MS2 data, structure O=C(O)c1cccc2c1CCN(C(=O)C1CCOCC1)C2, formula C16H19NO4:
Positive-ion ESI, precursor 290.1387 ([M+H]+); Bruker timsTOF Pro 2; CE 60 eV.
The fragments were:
DOMINANT [> 30 %] | 91.0549 [C7H7+] 115.0555 [C9H7+]
INTERMEDIATE [5–30 %] | 103.0549 [C8H7+] 116.0499 [C8H6N+] 117.0706 [C9H9+] 142.0666 [C10H8N+]
MINOR [≤ 5 %] | 77.0394 [C6H5+] 89.0391 [C7H5+] 105.0706 [C8H9+] 130.0664 [C9H8N+] 140.0505 [C10H6N+] 143.0496 [C10H7O+]
CCS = 167.3
